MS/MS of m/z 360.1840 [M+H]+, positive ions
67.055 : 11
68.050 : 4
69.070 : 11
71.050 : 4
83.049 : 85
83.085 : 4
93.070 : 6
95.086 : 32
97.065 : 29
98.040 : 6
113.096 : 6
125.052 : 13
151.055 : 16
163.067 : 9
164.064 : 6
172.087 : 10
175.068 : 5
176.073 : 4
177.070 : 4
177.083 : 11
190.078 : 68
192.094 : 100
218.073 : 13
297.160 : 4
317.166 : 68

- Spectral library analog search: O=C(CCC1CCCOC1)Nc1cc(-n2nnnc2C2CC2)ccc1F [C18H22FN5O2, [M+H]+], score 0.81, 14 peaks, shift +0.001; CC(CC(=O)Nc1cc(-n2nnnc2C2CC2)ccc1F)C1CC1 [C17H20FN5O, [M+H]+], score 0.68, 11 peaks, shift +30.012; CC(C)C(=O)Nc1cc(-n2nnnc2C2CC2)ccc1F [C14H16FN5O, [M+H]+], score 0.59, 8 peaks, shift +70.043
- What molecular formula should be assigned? C18H22FN5O2
- Which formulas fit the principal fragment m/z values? 97.065 C6H9O+, 95.086 C7H11+, 83.049 C5H7O+
- Unsaturation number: 10
- Proposed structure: CC(C(=O)Nc1cc(-n2nnnc2C2CC2)ccc1F)C1CCOCC1
- Name: N-[5-(5-cyclopropyl-1H-1,2,3,4-tetrazol-1-yl)-2-fluorophenyl]-2-(oxan-4-yl)propanamide
- Instrument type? Bruker timsTOF Pro 2
- Energy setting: 40 eV
- Collision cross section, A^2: 192.3
